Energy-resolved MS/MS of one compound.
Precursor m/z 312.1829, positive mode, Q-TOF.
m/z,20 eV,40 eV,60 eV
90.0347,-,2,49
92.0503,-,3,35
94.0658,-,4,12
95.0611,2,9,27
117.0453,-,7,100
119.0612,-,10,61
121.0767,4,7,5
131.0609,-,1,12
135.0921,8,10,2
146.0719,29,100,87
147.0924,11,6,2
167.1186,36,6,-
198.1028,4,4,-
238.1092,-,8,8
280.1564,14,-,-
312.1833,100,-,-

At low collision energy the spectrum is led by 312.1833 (C17H22N5O+); at high energy, 117.0453 (C7H5N2+) takes over.
Adduct	[M+H]+
Fragments	280.1564 C16H18N5+, 167.1186 C9H15N2O+, 147.0924 C9H11N2+, 146.0719 C8H8N3+, 131.0609 C8H7N2+, 119.0612 C7H7N2+, 117.0453 C7H5N2+, 95.0611 C5H7N2+
Formula	C17H21N5O
Smiles	COCC1CN(c2nccc(C)c2C#N)CC1c1cnn(C)c1
